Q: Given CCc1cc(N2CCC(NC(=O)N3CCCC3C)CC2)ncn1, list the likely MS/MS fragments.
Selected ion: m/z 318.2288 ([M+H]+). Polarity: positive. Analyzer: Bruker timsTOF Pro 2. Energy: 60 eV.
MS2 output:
109.0768=8 "C6H9N2+"
121.0674=4
136.0877=100 "C7H10N3+"
149.0955=4
162.1035=4 "C9H12N3+"
176.1186=5 "C10H14N3+"
190.1346=67 "C11H16N3+"
218.1173=19 "C11H14N4O+"
233.1403=79 "C12H17N4O+"
